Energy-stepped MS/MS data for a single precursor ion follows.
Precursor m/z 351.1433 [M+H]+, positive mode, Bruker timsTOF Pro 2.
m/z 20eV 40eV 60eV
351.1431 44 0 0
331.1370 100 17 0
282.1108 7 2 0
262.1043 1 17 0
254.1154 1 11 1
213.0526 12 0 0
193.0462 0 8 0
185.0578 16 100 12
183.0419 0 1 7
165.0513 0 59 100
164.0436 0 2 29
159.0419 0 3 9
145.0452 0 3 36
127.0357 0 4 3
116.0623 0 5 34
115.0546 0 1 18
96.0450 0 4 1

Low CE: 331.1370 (C17H17F2N4O+) most intense. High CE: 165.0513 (C10H7F2+) most intense.
Major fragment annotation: 331.1370 C17H17F2N4O+, 262.1043 C15H14F2NO+, 254.1154 C14H15F3N+, 213.0526 C11H8F3O+, 185.0578 C10H8F3+, 165.0513 C10H7F2+, 145.0452 C10H6F+, 115.0546 C9H7+
What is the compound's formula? C17H17F3N4O
What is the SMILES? O=C(N1CCC(n2cncn2)C1)C1(c2ccc(C(F)(F)F)cc2)CC1
